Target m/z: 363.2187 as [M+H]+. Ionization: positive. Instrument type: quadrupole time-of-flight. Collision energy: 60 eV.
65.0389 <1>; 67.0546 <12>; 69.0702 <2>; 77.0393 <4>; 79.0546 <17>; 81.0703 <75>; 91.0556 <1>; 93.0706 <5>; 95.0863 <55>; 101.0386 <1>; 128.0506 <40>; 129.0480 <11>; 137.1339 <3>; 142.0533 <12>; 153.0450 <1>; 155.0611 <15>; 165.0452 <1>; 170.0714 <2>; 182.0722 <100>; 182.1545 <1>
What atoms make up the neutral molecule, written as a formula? C22H26N4O
Neutral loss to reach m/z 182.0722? C11H19NO
How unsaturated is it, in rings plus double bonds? 12
Output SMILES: C12CCCCC1CCC(C(=O)NCc1nc(-c3cccc(C#N)c3)c[nH]1)C2
